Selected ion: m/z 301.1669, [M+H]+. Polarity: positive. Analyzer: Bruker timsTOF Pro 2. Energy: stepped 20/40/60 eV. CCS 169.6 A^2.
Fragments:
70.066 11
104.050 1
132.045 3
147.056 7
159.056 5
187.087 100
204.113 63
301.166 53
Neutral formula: C16H20N4O2. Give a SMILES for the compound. CC(Cn1ncc2ccccc2c1=O)NC(=O)C1CCCN1. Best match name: N-[1-(1-oxo-1,2-dihydrophthalazin-2-yl)propan-2-yl]pyrrolidine-2-carboxamide.
